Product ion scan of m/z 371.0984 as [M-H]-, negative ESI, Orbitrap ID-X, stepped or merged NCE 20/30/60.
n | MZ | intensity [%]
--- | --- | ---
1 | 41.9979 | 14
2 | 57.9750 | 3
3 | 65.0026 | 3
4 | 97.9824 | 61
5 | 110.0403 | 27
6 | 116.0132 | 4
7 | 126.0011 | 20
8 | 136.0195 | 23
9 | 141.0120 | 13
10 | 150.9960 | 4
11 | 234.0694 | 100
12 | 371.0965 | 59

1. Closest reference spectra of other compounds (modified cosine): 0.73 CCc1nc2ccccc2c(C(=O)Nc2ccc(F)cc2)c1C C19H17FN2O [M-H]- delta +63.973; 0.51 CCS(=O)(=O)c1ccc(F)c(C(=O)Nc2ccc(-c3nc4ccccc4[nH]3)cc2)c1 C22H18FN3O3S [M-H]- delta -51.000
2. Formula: C18H17FN4O2S
3. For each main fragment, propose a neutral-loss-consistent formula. 65.0026 C4HO-, 41.9979 CNO-
4. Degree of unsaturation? 12
5. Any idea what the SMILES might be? O=C(Nc1ccc(F)cc1)N1CCC(c2nnc(-c3ccco3)s2)CC1
